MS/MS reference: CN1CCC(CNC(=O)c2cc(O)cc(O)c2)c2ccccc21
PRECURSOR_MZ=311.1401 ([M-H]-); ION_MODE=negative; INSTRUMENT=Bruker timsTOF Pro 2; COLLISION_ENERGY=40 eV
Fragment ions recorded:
# +++, > 30 %
109.030,164.036
# ++, 5–30 %
108.022,108.046,110.025,269.130,311.141
# +, ≤ 5 %
121.032,123.033,152.034,183.011
CCS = 183.0
